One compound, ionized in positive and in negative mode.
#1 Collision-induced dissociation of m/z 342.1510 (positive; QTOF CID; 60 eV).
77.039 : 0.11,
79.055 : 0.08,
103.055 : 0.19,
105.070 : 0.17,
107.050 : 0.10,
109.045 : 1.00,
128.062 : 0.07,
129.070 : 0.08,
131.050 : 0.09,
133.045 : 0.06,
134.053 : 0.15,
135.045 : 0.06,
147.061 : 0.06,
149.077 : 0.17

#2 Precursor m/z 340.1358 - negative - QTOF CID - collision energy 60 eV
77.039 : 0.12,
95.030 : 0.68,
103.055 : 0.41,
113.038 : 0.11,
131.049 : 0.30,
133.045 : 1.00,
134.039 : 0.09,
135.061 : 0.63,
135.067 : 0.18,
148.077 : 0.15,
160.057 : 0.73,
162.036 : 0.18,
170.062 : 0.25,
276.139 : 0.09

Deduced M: 341.1437 from 342.1510 as [M+H]+; 341.1431 from 340.1358 as [M-H]-.
Deduce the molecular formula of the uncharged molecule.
C20H20FNO3
Determine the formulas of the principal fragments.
from the [M+H]+ precursor, 149.077 C10H10F+, 134.053 C9H7F+, 131.050 C9H7O+, 129.070 C10H9+, 109.045 C7H6F+
Write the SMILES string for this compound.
O=C(O)c1ccc(CCC(=O)N2CCCC2c2ccc(F)cc2)cc1
